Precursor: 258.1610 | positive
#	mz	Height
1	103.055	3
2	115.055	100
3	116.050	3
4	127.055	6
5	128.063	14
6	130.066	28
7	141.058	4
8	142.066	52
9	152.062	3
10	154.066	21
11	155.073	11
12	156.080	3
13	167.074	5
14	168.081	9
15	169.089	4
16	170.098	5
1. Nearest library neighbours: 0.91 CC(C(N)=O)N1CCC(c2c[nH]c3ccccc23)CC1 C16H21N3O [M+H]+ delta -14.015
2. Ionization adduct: [M+H]+
3. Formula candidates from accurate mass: C7H21ClFN7 (+2.4 ppm), C15H19N3O (+3.5 ppm), C9H21F2N3O3 (-5.3 ppm), C10H19F4N3 (+8.6 ppm), C8H16FN9 (+9.5 ppm); 9 CHNOPSFCl formulas within 10 ppm
4. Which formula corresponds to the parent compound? C15H19N3O
5. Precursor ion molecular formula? C15H20N3O+
6. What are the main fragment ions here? 154.066 C11H8N+; 142.066 C10H8N+; 130.066 C9H8N+; 128.063 C10H8+; 115.055 C9H7+
7. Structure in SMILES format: NC(=O)CN1CCC(c2c[nH]c3ccccc23)CC1
8. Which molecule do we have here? 2-[4-(1H-indol-3-yl)piperidin-1-yl]acetamide
9. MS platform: Bruker timsTOF Pro 2
10. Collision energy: 60 eV
11. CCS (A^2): 166.4
